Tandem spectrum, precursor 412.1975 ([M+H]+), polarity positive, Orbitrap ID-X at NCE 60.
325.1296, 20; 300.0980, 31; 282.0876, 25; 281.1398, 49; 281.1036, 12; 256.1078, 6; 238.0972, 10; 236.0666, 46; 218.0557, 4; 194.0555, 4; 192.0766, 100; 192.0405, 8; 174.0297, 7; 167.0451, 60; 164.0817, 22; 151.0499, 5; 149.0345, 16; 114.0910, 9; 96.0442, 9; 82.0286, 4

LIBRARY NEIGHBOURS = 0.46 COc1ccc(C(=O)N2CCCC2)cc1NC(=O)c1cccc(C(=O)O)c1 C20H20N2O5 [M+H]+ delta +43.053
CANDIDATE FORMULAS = C21H25N5O4 (-1.0 ppm), C13H30Cl2F3N7 (+2.5 ppm), C19H24F3N5O2 (+4.9 ppm); 46 CHNOPSFCl formulas within 5 ppm
FORMULA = C21H25N5O4
FRAGMENTS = 325.1296 C17H17N4O3+; 282.0876 C15H12N3O3+; 281.1398 C16H17N4O+; 281.1036 C15H13N4O2+; 238.0972 C14H12N3O+; 149.0345 C7H5N2O2+; 114.0910 C6H12NO+; 96.0442 C5H6NO+
SMILES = Cc1ccc(-n2c(=O)[nH]c3c(C(=O)NCCN4CCOCC4)cn(C)c3c2=O)cc1
